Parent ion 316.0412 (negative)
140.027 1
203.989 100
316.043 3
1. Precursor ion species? [M-H]-
2. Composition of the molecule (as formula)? C13H16ClNO4S
3. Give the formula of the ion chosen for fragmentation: C13H15ClNO4S-
4. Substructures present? carboxylic acid; sulfonamide; benzene ring; aryl chloride
5. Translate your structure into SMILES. Cc1cc(Cl)ccc1S(=O)(=O)NCC1(C(=O)O)CCC1
6. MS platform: Orbitrap ID-X
7. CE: NCE 30%
